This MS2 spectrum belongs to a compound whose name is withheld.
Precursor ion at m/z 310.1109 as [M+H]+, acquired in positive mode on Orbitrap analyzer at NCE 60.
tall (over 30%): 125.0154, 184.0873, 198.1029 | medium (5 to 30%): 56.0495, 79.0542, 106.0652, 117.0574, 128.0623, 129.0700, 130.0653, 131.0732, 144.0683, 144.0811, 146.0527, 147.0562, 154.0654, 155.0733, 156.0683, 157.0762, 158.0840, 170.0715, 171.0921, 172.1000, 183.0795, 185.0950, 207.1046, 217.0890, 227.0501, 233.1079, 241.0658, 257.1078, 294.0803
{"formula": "C18H16ClN3", "smiles": "Cc1cc2n(n1)C(c1ccc(Cl)cc1)Nc1c(C)cccc1-2", "name": "5-(4-chlorophenyl)-2,7-dimethyl-5,6-dihydropyrazolo[1,5-c]quinazoline"}
